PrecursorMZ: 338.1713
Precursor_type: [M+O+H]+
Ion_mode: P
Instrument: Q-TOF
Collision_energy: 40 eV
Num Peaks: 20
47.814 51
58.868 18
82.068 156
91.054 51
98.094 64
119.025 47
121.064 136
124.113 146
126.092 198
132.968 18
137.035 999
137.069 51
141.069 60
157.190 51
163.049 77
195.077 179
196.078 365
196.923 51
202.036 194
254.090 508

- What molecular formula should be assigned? C16H23N3O4
- Give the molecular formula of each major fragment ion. 195.077 C9H11N2O3+; 137.035 C6H5N2O2+; 126.092 C7H12NO+; 124.113 C8H14N+; 121.064 C8H9O+
- In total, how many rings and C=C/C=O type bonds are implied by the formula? 7
- Best-matching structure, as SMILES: Cc1cc(NC(=O)CCN2C(C(=O)O)CC3CCCCC32)no1
